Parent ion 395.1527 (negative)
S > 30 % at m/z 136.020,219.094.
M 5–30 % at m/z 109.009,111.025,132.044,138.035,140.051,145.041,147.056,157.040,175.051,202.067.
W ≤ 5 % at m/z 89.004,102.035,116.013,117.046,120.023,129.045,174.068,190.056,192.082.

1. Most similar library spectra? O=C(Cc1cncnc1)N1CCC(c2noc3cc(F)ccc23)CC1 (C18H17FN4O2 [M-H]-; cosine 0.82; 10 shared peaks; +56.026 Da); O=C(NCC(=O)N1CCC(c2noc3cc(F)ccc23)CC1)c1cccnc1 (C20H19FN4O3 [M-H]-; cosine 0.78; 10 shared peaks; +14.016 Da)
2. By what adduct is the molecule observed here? [M-H]-
3. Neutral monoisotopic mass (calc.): 396.1598
4. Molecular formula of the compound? C21H21FN4O3
5. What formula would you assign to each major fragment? 219.094 C12H12FN2O-, 202.067 C12H9FNO-, 145.041 C8H5N2O-
6. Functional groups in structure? amide, aniline nitrogen, benzene ring, piperidine, aryl fluoride
7. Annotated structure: NC(=O)c1ccccc1NCC(=O)N1CCC(c2noc3cc(F)ccc23)CC1
8. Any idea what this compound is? 2-({2-[4-(6-fluoro-1,2-benzoxazol-3-yl)piperidin-1-yl]-2-oxoethyl}amino)benzamide
9. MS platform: Bruker timsTOF Pro 2
10. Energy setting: 40 eV
11. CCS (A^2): 198.3
